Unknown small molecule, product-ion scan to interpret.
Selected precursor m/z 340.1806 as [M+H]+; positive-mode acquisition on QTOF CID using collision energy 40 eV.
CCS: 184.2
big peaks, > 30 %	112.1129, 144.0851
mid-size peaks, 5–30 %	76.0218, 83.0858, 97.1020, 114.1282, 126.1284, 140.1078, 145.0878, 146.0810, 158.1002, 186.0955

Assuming [M+H]+, subtracting the adduct gives 340.1806 - 1.0073 = 339.1733 Da for the neutral.
10 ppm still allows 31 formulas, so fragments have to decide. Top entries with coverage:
C15H25N5O2S +1.3 ppm, 96%
C12H26FN5O3S -2.1 ppm, 96%
C14H29NO6S +5.2 ppm, 94%
C12H29N5O2S2 -8.7 ppm, 96%
The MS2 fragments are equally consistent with C15H25N5O2S and with C12H29N5O2S2; C15H25N5O2S is the formula (+1.3 ppm, RDBE 6).
Main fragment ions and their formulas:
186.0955 C9H16NOS+, loss of C6H10N4O
144.0851 C7H14NS+, loss of C8H12N4O2
140.1078 C8H14NO+, loss of C7H12N4OS
112.1129 C7H14N+, loss of C8H12N4O2S
83.0858 C6H11+, loss of C9H15N5O2S
Bond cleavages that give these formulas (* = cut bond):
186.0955 *SCC(=O)N1CC(C)CC(C)C1
140.1078 *C(=O)N1CC(C)CC(C)C1
112.1129 *N1CC(C)CC(C)C1
Annotated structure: 1-(3,5-dimethylpiperidin-1-yl)-2-{[1-(oxan-4-yl)-1H-1,2,3,4-tetrazol-5-yl]sulfanyl}ethan-1-one (C15H25N5O2S), CC1CC(C)CN(C(=O)CSc2nnnn2C2CCOCC2)C1
